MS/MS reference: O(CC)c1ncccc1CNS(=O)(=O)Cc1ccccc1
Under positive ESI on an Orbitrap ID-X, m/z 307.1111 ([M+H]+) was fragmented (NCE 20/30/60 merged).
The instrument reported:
      m/z    RA (%)
  65.0383         2
  80.0491        17
  91.0538        96
  96.0440         2
 108.0440       100
 108.0804        10
 123.0549         4
 136.0754         9
 153.0114         3
 215.1180         6
 307.1110        22
